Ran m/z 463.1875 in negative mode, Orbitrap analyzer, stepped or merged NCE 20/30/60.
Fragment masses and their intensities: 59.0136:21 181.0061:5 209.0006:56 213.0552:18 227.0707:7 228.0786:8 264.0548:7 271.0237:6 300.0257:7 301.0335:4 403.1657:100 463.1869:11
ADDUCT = [M-H]-
FORMULA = C25H33ClO6
SMILES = Cc1c(Cl)c(O)c(CC=C(C)C(CC2(C)C(C)CCC(=O)C2C)OC(C)=O)c(O)c1C=O
